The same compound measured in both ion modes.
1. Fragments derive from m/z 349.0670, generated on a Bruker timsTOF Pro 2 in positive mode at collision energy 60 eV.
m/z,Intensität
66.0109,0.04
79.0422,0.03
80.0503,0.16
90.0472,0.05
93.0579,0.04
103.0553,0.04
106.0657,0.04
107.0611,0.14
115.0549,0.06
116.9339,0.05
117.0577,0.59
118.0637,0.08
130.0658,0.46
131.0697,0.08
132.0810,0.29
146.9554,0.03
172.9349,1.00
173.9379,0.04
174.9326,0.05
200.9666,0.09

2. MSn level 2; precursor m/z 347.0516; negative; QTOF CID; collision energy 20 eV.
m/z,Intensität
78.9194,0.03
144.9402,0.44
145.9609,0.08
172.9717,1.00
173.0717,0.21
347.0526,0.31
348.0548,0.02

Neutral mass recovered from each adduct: 348.0597 from 349.0670 as [M+H]+, 348.0589 from 347.0516 as [M-H]-.
Q: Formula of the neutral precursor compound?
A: C15H17BrN4O
Q: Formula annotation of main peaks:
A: from the [M-H]- precursor, 173.0717 C10H9N2O-; 172.9717 C5H6BrN2-; 144.9402 C3H2BrN2-; 78.9194 Br-
Q: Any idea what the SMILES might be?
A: CCn1ncc(Br)c1C(=O)NC(c1cccnc1)C1CC1
